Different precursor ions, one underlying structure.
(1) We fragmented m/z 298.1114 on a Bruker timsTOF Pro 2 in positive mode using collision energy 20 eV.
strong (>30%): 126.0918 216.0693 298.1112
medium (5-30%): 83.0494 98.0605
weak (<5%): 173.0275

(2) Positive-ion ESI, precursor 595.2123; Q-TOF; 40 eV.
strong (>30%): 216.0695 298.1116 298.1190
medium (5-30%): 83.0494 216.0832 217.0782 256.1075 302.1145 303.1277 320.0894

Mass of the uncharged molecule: 297.1041 from 298.1114 as [M+H]+; 297.1025 from 595.2123 as [2M+H]+.
1. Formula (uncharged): C14H19NO4S
2. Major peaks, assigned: from the [2M+H]+ precursor, 298.1116 C14H20NO4S+; 216.0695 C9H14NO3S+; 83.0494 C5H7O+
3. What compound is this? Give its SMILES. CS(=O)(=O)c1ccc(OCCNC(=O)C2CCC2)cc1
